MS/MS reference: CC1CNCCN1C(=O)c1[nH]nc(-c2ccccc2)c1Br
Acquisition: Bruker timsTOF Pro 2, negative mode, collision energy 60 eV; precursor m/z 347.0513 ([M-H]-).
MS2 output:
high (>30%): m/z 78.918 [Br-]
mid (5-30%): m/z 117.930 / 141.045 [C9H5N2-]
low (<5%): m/z 116.923 / 220.970
Collision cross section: 176.1
